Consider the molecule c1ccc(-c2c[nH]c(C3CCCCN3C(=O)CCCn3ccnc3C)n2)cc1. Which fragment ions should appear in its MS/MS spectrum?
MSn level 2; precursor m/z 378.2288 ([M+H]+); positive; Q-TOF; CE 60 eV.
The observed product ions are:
<pre>
211.123:100 "C14H15N2+"
183.092:38 "C12H11N2+"
157.077:38 "C10H9N2+"
118.065:32 "C8H8N+"
195.092:20 "C13H11N2+"
91.054:13
182.084:13 "C12H10N2+"
196.098:11 "C13H12N2+"
</pre>
CCS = 183.4
